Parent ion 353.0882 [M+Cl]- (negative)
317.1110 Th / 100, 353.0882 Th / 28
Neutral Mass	318.1191
Candidate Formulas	C12H14N8O3 (-0.3 ppm), C19H20ClFO (+0.4 ppm), C14H17F3N2O3 (-1.0 ppm), C11H24ClFN2O3S (+2.4 ppm), C7H14F4N8O2 (+3.8 ppm); 29 CHNOPSFCl formulas within 5 ppm
Formula	C14H17F3N2O3
Precursor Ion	C14H17ClF3N2O3-
Smiles	FC(F)(F)Oc1ccc(NC(=O)N2CCC(C)(O)CC2)cc1
Instrument	Orbitrap ID-X
Collision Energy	15% (normalized)
